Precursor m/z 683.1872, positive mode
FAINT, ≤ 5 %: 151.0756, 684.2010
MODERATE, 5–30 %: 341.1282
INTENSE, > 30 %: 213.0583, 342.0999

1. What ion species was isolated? [2M+H]+
2. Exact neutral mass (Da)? 341.0897
3. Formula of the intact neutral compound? C16H17F2NO3S
4. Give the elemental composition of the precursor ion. C32H35F4N2O6S2+
5. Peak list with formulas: 213.0583 C10H13O3S+
6. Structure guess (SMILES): COc1cc(C(C)Nc2ccc(F)c(F)c2)ccc1S(C)(=O)=O
7. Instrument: Bruker timsTOF Pro 2
8. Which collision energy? 20 eV
9. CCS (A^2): 234.6
